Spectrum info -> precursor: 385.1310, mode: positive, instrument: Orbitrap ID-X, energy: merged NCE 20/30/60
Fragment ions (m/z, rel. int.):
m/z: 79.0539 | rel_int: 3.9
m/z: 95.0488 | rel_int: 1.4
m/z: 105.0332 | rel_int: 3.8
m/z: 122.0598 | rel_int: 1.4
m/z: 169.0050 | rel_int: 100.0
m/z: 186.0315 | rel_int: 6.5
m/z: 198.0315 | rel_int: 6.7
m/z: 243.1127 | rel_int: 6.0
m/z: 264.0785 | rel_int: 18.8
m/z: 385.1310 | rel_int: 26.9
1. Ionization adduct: [M+H]+
2. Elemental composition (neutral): C21H21ClN2O3
3. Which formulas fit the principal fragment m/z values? 264.0785 C14H15ClNO2+; 198.0315 C9H9ClNO2+; 169.0050 C8H6ClO2+
4. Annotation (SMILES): COc1cc(Cl)ccc1C(=O)N1CC2CC(NC(=O)c3ccccc3)C1C2
